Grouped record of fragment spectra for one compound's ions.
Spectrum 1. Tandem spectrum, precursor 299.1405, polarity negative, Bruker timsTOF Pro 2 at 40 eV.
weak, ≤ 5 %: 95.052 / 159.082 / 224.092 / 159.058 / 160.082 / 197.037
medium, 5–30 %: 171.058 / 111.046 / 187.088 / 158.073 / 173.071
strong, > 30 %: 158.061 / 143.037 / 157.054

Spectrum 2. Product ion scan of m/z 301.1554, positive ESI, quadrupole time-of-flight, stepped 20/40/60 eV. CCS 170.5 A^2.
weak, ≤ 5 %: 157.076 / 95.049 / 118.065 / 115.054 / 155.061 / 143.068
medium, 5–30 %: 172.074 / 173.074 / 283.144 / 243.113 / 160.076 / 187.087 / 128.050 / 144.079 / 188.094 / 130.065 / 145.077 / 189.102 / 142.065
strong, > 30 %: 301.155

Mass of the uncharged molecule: 300.1478 from 299.1405 as [M-H]-; 300.1481 from 301.1554 as [M+H]+.
Q: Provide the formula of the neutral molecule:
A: C17H20N2O3
Q: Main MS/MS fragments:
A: from the [M-H]- precursor, 171.058 C10H7N2O-; 158.061 C10H8NO-; 157.054 C10H7NO-; 143.037 C9H5NO-; 111.046 C6H7O2-
Q: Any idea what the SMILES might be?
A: COc1cc(CNC(=O)C2CC(C)(O)C2)c2ccccc2n1
